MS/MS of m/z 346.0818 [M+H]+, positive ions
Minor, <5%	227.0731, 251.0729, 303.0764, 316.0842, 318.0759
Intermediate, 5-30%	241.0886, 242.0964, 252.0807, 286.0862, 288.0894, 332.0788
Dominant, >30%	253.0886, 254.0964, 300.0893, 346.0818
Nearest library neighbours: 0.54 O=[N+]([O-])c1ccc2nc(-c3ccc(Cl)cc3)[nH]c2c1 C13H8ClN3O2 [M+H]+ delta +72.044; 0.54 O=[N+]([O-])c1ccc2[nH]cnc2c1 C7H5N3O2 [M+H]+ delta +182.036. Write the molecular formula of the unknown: C19H11N3O4. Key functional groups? nitro, benzene ring, pyridine. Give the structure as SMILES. O=[N+]([O-])c1ccc2c(c1)nc(-c1ccccc1)c1cc([N+](=O)[O-])ccc12. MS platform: Orbitrap ID-X, MSn scans merged into one pseudo-MS2. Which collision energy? stepped or merged NCE 20/40/45/60.
